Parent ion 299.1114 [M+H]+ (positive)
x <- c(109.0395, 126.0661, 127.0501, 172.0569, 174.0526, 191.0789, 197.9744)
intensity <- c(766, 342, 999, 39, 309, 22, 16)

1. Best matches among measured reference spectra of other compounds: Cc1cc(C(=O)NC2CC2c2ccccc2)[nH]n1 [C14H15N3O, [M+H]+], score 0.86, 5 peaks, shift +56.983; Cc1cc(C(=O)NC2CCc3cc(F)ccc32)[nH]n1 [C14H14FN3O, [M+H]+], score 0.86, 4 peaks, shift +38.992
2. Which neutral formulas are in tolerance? C13H13F3N4O (-0.1 ppm), C8H19N4O6P (-0.3 ppm), C15H17ClF2N2 (-2.4 ppm), C10H23ClN4S2 (-3.8 ppm), C10H14F4N4O2 (-3.9 ppm); 20 CHNOPSFCl formulas within 5 ppm
3. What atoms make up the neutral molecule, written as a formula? C13H13F3N4O
4. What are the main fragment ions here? 174.0526 C8H7F3N+; 126.0661 C5H8N3O+; 109.0395 C5H5N2O+
5. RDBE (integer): 8
6. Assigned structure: Cc1cc(C(=O)NC(C)c2ccc(C(F)(F)F)nc2)n[nH]1
7. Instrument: Orbitrap ID-X
8. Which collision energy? NCE 30%
